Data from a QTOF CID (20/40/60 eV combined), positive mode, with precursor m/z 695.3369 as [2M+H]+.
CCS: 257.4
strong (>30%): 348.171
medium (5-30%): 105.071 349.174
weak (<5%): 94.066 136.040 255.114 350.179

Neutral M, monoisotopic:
347.1634
What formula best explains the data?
C21H21N3O2
Assign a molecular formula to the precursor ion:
C42H43N6O4+
Assign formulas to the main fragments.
348.171 C21H22N3O2+, 105.071 C8H9+, 94.066 C6H8N+
Ring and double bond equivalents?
13
What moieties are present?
amide; benzene ring; pyridine
Write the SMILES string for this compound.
Cc1ccccc1CN(Cc1cccnc1)C(=O)c1ccn(C)c(=O)c1
Give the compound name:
1-methyl-N-[(2-methylphenyl)methyl]-2-oxo-N-[(pyridin-3-yl)methyl]-1,2-dihydropyridine-4-carboxamide
